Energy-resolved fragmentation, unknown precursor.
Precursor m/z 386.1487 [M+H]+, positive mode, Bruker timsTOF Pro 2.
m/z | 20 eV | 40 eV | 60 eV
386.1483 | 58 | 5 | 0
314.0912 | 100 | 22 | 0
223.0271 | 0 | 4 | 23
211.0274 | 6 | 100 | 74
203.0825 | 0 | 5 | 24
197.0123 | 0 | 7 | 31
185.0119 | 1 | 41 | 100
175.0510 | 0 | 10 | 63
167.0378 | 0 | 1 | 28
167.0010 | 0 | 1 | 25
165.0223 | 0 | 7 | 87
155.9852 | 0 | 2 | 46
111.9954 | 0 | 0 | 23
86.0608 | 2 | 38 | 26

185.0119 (C7H6ClN2O2+) becomes the base peak at high energy, while 314.0912 (C13H17ClN3O4+) holds that role at low energy.
Fragment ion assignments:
314.0912 C13H17ClN3O4+, 223.0271 C10H8ClN2O2+, 211.0274 C9H8ClN2O2+, 197.0123 C8H6ClN2O2+, 185.0119 C7H6ClN2O2+, 175.0510 C9H7N2O2+, 167.0378 C8H8ClN2+, 167.0010 C7H4ClN2O+
Which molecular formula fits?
C17H24ClN3O5
Report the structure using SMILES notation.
CN(C)C(=O)COCC1CN(c2ncc(C(=O)O)cc2Cl)CC(C)(C)O1
